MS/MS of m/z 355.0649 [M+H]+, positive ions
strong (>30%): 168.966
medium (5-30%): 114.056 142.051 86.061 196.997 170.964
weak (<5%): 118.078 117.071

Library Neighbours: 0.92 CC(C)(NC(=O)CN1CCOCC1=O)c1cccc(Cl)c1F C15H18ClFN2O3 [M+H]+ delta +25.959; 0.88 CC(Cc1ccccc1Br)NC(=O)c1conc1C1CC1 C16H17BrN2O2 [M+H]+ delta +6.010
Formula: C15H19BrN2O3
Smiles: CC(C)(NC(=O)CN1CCOCC1=O)c1ccccc1Br
Name: N-[2-(2-bromophenyl)propan-2-yl]-2-(3-oxomorpholin-4-yl)acetamide
Instrument: Bruker timsTOF Pro 2
Collision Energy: 40 eV
Ccs: 237.9
